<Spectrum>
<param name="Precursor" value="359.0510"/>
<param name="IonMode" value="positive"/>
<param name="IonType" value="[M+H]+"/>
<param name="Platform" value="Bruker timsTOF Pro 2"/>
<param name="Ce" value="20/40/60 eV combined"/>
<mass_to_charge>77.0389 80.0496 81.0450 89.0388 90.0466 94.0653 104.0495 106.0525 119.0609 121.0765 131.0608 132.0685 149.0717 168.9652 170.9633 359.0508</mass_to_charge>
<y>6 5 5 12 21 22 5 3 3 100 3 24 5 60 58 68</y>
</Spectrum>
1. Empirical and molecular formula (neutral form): C16H15BrN4O
2. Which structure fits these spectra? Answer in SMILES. C1Cc2cn[nH]c2CC1c1nc(Cc2ccccc2Br)no1
3. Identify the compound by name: 6-{3-[(2-bromophenyl)methyl]-1,2,4-oxadiazol-5-yl}-4,5,6,7-tetrahydro-1H-indazole
